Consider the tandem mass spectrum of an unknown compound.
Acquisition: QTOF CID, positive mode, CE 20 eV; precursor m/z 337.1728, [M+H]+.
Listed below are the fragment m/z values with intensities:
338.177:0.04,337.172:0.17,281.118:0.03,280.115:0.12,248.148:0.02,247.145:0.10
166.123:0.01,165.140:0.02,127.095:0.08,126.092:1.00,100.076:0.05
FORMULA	C18H22F2N2O2
GROUPS	amide; benzene ring; aryl fluoride
SMILES	O=C(Cc1cc(F)ccc1F)NC1CCCC(C(=O)NC2CC2)C1
NAME	N-cyclopropyl-3-[2-(2,5-difluorophenyl)acetamido]cyclohexane-1-carboxamide
